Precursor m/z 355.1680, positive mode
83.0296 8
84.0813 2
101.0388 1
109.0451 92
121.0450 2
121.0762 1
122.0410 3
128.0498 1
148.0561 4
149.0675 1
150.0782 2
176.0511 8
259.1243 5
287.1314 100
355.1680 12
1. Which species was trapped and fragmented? [M+H]+
2. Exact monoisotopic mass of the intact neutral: 354.1604
3. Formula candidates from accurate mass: C18H19FN6O (+0.8 ppm), C14H27FN2O5S (-4.9 ppm), C15H25F3N2O2S (+5.2 ppm), C16H29Cl2FN2O (-9.5 ppm); 62 CHNOPSFCl formulas within 10 ppm
4. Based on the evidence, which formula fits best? C18H19FN6O
5. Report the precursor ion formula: C18H20FN6O+
6. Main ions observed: 287.1314 C15H16FN4O+, 109.0451 C7H6F+
7. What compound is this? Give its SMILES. O=C(c1cn(Cc2cccc(F)c2)nn1)N1CCCC1Cn1ccnc1
8. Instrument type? Bruker timsTOF Pro 2
9. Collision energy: stepped 20/40/60 eV
10. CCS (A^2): 186.6
